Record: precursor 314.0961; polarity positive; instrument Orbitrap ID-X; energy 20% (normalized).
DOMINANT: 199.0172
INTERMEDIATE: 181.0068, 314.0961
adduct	[M+H]+
candidate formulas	C16H15N3O2S (+1.0 ppm), C8H19N5O4S2 (+3.1 ppm), C14H20NO3PS (-4.2 ppm); 25 CHNOPSFCl formulas within 5 ppm
formula	C16H15N3O2S
fragments	181.0068 C7H5N2O2S+
smiles	CC1Cc2ccccc2N1C(=O)c1cnc2n(c1=O)CCS2
